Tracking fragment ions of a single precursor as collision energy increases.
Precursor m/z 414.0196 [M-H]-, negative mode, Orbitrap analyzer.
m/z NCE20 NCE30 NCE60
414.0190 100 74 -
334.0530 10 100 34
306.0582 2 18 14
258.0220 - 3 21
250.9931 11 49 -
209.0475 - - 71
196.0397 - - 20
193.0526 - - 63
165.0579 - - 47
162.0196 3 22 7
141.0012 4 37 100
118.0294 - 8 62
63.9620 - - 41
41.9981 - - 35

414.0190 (C20H13ClNO5S-) is most intense at low collision energy but is overtaken by 141.0012 (C6H5O2S-) at high collision energy.
1. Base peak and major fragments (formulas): 334.0530 C19H12NO3S-; 306.0582 C18H12NO2S-; 258.0220 C13H8NO3S-; 250.9931 C12H8ClO2S-; 162.0196 C8H4NO3-; 141.0012 C6H5O2S-; 118.0294 C7H4NO-; 63.9620 O2S-
2. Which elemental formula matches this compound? C20H14ClNO5S
3. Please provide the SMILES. O=C(Nc1ccccc1C(=O)O)c1cc(S(=O)(=O)c2ccccc2)ccc1Cl
